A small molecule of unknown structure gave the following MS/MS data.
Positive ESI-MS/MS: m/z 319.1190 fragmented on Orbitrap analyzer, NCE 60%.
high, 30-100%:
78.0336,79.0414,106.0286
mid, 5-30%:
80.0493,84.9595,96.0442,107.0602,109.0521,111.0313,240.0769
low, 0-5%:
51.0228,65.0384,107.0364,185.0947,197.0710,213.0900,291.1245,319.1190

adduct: [M+H]+
formula: C18H14N4O2
smiles: O=C(Nc1ccccc1NC(=O)c1ccncc1)c1ccncc1
name: N,N'-(1,2-Phenylene)diisonicotinamide
